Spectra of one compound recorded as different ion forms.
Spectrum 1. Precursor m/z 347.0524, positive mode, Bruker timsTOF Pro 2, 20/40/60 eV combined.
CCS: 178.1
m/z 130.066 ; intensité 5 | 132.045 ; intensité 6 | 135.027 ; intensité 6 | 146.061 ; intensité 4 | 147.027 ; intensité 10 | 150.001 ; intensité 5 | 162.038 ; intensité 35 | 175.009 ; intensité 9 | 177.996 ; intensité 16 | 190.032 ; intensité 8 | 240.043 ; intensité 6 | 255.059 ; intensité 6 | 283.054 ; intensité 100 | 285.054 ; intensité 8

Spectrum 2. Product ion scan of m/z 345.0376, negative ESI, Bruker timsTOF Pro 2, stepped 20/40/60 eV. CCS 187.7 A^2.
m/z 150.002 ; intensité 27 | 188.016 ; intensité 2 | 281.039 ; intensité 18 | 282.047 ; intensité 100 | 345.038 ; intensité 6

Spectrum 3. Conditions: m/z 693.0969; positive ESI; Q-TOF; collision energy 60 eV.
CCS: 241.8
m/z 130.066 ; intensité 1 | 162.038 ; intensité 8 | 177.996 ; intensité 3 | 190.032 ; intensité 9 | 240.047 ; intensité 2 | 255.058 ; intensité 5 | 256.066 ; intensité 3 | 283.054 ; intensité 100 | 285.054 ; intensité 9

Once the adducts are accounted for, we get 346.0451 from 347.0524 as [M+H]+, 346.0449 from 345.0376 as [M-H]-, 346.0448 from 693.0969 as [2M+H]+.
Formula	C16H14N2O3S2
Fragments	from the [2M+H]+ precursor, 283.054 C15H11N2O2S+; 255.058 C14H11N2OS+; 177.996 C8H4NO2S+; 162.038 C9H8NS+
Smiles	O=C(Nc1cccc(CS(C)=O)c1)c1csc(-c2ccoc2)n1
